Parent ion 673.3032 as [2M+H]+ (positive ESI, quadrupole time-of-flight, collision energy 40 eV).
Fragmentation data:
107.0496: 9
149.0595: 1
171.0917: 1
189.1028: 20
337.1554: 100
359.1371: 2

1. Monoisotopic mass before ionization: 336.1474
2. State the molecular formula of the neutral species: C20H20N2O3
3. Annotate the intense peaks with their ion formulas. 337.1554 C20H21N2O3+; 189.1028 C11H13N2O+; 107.0496 C7H7O+
4. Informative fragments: 107.0496 = hydroxybenzyl
5. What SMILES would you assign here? N#Cc1cccc(C2CN(C(=O)CCc3ccc(O)cc3)CCO2)c1
